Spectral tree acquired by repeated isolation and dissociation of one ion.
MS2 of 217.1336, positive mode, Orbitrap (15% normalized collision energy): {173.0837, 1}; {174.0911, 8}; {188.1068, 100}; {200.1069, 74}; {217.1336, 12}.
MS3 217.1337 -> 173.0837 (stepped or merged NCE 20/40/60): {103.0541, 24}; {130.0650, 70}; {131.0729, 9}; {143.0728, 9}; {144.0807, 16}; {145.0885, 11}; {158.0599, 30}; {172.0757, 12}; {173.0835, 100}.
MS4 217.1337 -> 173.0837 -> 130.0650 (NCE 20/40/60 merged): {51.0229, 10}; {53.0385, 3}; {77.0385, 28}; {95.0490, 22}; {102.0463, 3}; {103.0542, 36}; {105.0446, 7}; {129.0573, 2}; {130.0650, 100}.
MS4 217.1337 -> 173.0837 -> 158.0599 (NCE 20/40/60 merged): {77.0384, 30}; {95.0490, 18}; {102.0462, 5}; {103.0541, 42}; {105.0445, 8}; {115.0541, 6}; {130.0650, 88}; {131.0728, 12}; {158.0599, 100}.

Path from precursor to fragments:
C13H17N2O+ -(C2H6N)-> C11H11NO+ -(C2H3O)-> C9H8N+
C13H17N2O+ -(C2H6N)-> C11H11NO+ -(CH3)-> C10H8NO+
How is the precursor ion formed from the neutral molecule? [M+H]+
Molecular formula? C13H16N2O
Compound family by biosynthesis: Alkaloids / Tryptophan alkaloids / Carboline alkaloids
Deduced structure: COc1ccc2c3c([nH]c2c1)C(C)NCC3
What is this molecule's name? Tetrahydroharmine
